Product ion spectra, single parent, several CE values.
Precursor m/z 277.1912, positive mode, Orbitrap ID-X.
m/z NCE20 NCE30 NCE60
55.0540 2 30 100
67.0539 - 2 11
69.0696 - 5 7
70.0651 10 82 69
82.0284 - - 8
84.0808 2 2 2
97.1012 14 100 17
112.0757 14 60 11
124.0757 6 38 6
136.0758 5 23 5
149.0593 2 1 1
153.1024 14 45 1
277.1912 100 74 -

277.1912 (C16H25N2O2+) is most intense at low collision energy but is overtaken by 55.0540 (C4H7+) at high collision energy.
1. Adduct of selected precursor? [M+H]+
2. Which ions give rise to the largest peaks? 153.1024 C8H13N2O+; 136.0758 C8H10NO+; 124.0757 C7H10NO+; 112.0757 C6H10NO+; 97.1012 C7H13+; 70.0651 C4H8N+; 67.0539 C5H7+; 55.0540 C4H7+
3. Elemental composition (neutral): C16H24N2O2
4. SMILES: Cc1cc(C2CCCN2C(=O)C2CCCCCC2)on1
